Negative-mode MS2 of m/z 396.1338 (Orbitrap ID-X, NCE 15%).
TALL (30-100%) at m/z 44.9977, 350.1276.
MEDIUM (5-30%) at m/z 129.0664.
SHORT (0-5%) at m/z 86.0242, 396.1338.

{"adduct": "[M+HCOO]-", "neutral_mass": "351.1350", "precursor_ion": "C18H23ClN3O5-", "fragments": "350.1276 C17H21ClN3O3-; 129.0664 C5H9N2O2-", "neutral_losses": "CH2O2 (formic acid from the adduct) to 350.1276", "formula": "C17H22ClN3O3", "rdbe": "8", "groups": "amide, urea, benzene ring, morpholine, aryl chloride", "smiles": "NC(=O)C1CN(C(=O)NCC2(c3ccc(Cl)cc3)CCC2)CCO1"}
